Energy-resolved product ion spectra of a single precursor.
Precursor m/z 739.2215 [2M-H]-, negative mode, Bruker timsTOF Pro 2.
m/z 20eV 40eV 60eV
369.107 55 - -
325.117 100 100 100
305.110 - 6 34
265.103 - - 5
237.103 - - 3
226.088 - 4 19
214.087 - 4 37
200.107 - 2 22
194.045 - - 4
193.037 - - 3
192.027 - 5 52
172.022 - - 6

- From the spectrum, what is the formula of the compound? C17H17F3N2O4
- Please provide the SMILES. O=C(O)C1c2ccccc2CCN1C(=O)C1CC(=O)N(CC(F)(F)F)C1
